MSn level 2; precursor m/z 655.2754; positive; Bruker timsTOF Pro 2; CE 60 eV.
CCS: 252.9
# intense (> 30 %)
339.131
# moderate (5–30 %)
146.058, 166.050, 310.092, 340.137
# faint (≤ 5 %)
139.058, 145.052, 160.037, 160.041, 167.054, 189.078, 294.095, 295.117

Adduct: [2M+Na]+
Formula: C17H20N2O4
Fragments: 339.131 C17H20N2NaO4+; 166.050 C8H8NO3+; 146.058 C7H9NNaO+
Smiles: CCOc1ccc(OC)cc1NC(=O)c1noc2c1CCCC2
